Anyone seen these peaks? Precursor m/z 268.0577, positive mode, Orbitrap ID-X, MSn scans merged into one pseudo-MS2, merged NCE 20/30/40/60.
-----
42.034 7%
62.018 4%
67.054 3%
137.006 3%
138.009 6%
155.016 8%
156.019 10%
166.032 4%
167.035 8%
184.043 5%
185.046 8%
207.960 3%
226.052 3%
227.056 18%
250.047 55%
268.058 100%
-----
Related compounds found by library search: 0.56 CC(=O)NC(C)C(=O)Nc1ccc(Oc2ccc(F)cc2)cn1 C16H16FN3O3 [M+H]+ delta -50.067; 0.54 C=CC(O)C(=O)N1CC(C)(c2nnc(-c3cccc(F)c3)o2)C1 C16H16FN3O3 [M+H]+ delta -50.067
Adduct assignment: [M+Na]+
Formula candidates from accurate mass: C11H13F2NOS (-0.5 ppm), C13H11NO4 (-1.3 ppm), C8H12ClN5O2 (+2.2 ppm), C7H12N5O3P (+2.9 ppm), C8H11F4NO3 (+4.0 ppm); 8 CHNOPSFCl formulas within 5 ppm
From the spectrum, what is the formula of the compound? C13H11NO4
Characteristic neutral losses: H2O (water) to 250.047
Calculate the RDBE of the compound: 9
What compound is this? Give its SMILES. COc1ccccc1-c1ccc(C(=O)O)c(=O)[nH]1
